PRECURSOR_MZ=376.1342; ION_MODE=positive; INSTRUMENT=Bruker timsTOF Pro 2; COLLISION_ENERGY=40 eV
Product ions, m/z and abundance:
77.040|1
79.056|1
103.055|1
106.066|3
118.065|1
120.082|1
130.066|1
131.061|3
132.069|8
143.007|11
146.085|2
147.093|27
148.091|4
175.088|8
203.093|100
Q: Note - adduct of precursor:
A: [M+H]+
Q: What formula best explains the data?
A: C18H19ClFN5O
Q: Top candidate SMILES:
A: Cc1nn(C)c(C)c1-c1cc(C(=O)N(C)Cc2ccc(F)cc2Cl)[nH]n1
